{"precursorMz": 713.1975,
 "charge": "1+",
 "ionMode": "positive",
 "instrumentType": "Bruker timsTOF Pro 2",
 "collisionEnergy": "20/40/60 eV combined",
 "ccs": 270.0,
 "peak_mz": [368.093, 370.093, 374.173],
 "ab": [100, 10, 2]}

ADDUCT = [2M+Na]+
NEUTRAL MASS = 345.1035
FORMULA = C18H19NO4S
